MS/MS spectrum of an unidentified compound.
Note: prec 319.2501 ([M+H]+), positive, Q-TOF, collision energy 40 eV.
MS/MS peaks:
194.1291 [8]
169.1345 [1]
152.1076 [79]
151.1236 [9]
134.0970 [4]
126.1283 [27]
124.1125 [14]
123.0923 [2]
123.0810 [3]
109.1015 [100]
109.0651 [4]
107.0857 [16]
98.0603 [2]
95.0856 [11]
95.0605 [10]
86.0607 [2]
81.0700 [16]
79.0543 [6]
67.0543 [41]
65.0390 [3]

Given [M+H]+, one obtains M = 319.2501 - 1.0073 = 318.2428 Da.
At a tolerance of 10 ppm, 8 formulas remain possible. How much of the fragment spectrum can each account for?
C15H31FN4O2 -0.9 ppm, 60%
C18H30N4O +2.7 ppm, 100%
C11H27FN10 +7.6 ppm, 71%
Fragment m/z 86.0607 (C4H8NO+) is derivable from C18H30N4O only; C11H27FN10 lacks the atoms for it.
Fragment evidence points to C18H30N4O; deviation +2.7 ppm, 6 rings plus double bonds.
Sub-formulas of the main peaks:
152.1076 C9H14NO+, loss of C9H17N3
126.1283 C8H16N+, loss of C10H15N3O
109.1015 C8H13+, loss of C10H18N4O
81.0700 C6H9+, loss of C12H22N4O
67.0543 C5H7+, loss of C13H24N4O
Identified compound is N-[3-methyl-2-(1-methyl-1H-pyrazol-5-yl)butyl]-2-azaspiro[4.4]nonane-2-carboxamide; C18H30N4O; CC(C)C(CNC(=O)N1CCC2(CCCC2)C1)c1ccnn1C
Remember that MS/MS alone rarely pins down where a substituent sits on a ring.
